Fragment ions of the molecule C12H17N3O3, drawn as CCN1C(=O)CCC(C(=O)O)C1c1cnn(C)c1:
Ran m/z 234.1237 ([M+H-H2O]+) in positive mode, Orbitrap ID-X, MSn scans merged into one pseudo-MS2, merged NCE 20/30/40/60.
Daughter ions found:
234.124 100
192.113 86
206.129 60
189.066 55
121.076 45
149.071 32
147.055 26
44.013 24
138.102 22
119.060 21
55.018 18
135.055 18
